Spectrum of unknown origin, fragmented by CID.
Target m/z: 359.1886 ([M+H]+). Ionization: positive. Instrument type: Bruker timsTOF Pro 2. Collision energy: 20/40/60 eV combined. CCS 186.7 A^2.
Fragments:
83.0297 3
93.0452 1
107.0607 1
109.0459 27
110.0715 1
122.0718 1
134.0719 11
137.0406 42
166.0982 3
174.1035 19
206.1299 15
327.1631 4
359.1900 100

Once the [M+H]+ adduct is accounted for, M = 359.1886 - 1.0073 = 358.1813 Da.
Taking C19H23FN4O2 from the 61 candidates at 10 ppm (+2.3 ppm error, RDBE 10).
Peak-by-peak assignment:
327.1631 C18H20FN4O+, loss of methanol (CH4O)
137.0406 C8H6FO+, loss of C11H18N4O
109.0459 C7H6F+, loss of C12H18N4O2; fluorobenzyl
The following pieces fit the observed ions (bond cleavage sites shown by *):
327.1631 *C1CC(CNC(=O)c2cc(F)ccc2C)N(c2cc(C)ncn2)C1
137.0406 *C(=O)c1cc(F)ccc1C
109.0459 *c1cc(F)ccc1C
Note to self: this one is C1C(OC)CN(c2cc(C)ncn2)C1CNC(=O)c1cc(F)ccc1C, C19H23FN4O2.
